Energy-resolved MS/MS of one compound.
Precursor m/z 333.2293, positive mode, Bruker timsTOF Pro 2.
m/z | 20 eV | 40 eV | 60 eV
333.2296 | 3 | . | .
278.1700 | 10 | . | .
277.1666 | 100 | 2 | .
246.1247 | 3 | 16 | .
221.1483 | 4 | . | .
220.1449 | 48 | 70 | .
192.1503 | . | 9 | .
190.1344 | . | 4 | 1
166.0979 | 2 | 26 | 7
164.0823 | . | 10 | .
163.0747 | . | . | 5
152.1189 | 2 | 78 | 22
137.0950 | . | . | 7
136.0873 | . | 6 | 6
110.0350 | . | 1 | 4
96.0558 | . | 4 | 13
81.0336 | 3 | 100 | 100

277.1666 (C14H21N4O2+) rules the low-energy spectrum, and 81.0336 (C5H5O+) rules the high-energy one.
- Which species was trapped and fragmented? [M+H]+
- Which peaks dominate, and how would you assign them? 277.1666 C14H21N4O2+; 246.1247 C13H16N3O2+; 220.1449 C12H18N3O+; 166.0979 C8H12N3O+; 81.0336 C5H5O+
- Which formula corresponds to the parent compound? C18H28N4O2
- Best-matching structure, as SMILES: CN(Cc1ccoc1)C(=O)Nc1cc(C(C)(C)C)nn1C(C)(C)C
- Name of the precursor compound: 1-(1,3-di-tert-butyl-1H-pyrazol-5-yl)-3-[(furan-3-yl)methyl]-3-methylurea
